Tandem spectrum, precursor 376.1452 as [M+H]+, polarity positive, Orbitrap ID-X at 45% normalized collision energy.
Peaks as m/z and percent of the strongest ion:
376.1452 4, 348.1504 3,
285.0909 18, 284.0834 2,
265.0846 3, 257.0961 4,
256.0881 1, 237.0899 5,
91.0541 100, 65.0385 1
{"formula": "C22H18FN3O2", "diagnostic_ions": "91.0541 = benzyl/tropylium", "class": "Diazanaphthalenes / Benzodiazines", "smiles": "Cc1cc(F)c(Nc2ncnc3cc(OCc4ccccc4)ccc23)cc1O"}
